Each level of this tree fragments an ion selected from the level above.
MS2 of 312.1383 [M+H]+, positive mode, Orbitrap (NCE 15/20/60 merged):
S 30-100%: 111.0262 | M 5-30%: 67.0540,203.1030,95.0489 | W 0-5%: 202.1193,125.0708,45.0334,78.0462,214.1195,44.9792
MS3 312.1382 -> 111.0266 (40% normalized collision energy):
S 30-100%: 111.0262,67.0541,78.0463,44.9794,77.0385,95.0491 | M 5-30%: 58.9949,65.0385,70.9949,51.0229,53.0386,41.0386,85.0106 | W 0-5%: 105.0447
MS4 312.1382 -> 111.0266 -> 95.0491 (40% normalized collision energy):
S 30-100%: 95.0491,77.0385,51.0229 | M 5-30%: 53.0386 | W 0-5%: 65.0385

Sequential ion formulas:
C14H22N3O3S+ -(C8H15N3O3)-> C6H7S+
MolecularFormula: C14H21N3O3S. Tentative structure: O=C(COC)N1CCN(C(=O)NCc2ccc(C)s2)CC1.
